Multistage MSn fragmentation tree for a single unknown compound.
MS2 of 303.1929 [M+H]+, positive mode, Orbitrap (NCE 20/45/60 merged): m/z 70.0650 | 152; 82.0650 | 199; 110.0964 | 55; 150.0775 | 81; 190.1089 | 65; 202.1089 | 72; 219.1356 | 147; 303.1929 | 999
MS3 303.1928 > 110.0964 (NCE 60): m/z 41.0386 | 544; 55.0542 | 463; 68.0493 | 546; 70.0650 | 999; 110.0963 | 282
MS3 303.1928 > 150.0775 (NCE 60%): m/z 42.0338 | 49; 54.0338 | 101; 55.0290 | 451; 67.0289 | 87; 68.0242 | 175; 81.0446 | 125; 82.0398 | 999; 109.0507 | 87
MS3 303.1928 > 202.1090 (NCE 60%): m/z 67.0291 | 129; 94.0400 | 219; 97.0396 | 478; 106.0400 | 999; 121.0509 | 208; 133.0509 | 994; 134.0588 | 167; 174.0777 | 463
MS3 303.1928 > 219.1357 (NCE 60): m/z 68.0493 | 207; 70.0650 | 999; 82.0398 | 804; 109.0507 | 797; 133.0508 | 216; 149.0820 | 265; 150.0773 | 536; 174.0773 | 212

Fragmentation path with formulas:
C15H23N6O+ -(C8H11N5O)-> C7H12N+
C15H23N6O+ -(C9H15NO)-> C6H8N5+
C15H23N6O+ -(C5H11NO)-> C10H12N5+
C15H23N6O+ -(C5H8O)-> C10H15N6+
Assigned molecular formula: C15H22N6O
Putative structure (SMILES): Cc1nnc2c(NC3CCN(C4CCOCC4)C3)nccn12
